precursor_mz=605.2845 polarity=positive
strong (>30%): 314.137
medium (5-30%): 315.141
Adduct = [2M+Na]+
Formula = C16H21NO4
Instrument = Bruker timsTOF Pro 2
Collision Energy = 20 eV
Ccs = 222.9
